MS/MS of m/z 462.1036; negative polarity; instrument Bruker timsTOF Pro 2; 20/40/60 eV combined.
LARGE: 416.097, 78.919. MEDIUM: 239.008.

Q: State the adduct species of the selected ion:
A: [M+HCOO]-
Q: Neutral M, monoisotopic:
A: 417.1052
Q: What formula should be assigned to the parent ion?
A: C21H25BrN3O4-
Q: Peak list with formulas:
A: 416.097 C20H23BrN3O2-; 239.008 C11H12BrO-; 78.919 Br-
Q: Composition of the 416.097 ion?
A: C20H23BrN3O2-
Q: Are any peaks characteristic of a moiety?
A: 78.919 = bromide
Q: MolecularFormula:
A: C20H24BrN3O2
Q: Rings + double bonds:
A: 10
Q: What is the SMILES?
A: Cn1cc(C(=O)NCC2(c3ccc(Br)cc3)CCOCC2)c(C2CC2)n1
